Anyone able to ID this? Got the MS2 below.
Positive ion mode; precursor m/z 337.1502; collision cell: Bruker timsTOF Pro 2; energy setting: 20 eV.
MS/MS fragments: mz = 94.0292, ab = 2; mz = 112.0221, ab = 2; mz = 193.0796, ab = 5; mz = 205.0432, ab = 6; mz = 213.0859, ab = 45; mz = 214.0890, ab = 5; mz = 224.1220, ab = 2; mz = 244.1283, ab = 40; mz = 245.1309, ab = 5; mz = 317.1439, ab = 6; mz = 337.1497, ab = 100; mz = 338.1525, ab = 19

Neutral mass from [M+H]+: 337.1502 - 1.0073 = 336.1429 Da.
Formula: C16H21FN4OS, +2.7 ppm, RDBE 8 (one of 49 candidates at 10 ppm).
Going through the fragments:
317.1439 C16H21N4OS+, loss of hydrogen fluoride (FH)
244.1283 C11H19FN3S+, loss of C5H3NO
213.0859 C10H14FN2S+, loss of C6H8N2O
205.0432 C10H9N2OS+, loss of C6H13FN2
193.0796 C10H13N2S+, loss of C6H9FN2O
Cleavage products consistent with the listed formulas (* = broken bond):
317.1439 *C1CC(CN(C)C(=O)c2cc[nH]c2)N(Cc2csc(C)n2)C1
244.1283 *N(C)CC1CC(F)CN1Cc1csc(C)n1
213.0859 *CC1CC(F)CN1Cc1csc(C)n1
193.0796 *CC1CC(*)CN1Cc1csc(C)n1
Confirmed: Cc1nc(CN2CC(F)CC2CN(C)C(=O)c2cc[nH]c2)cs1 (C16H21FN4OS).
